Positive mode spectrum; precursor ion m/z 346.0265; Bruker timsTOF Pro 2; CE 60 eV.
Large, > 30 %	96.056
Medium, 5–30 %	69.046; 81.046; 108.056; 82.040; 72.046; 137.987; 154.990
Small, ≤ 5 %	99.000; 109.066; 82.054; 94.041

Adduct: [M+H]+
Neutral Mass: 345.0186
Precursor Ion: C12H13ClN3O5S+
Fragments: 108.056 C5H6N3+, 96.056 C4H6N3+, 82.040 C3H4N3+, 81.046 C4H5N2+, 69.046 C3H5N2+
Formula: C12H12ClN3O5S
Rdbe: 8
Groups: carboxylic acid; alcohol; aniline nitrogen; sulfonamide; benzene ring; pyrazole; aryl chloride
Smiles: O=C(O)c1ccc(S(=O)(=O)Nc2cnn(CCO)c2)cc1Cl
Name: 2-chloro-4-{[1-(2-hydroxyethyl)-1H-pyrazol-4-yl]sulfamoyl}benzoic acid
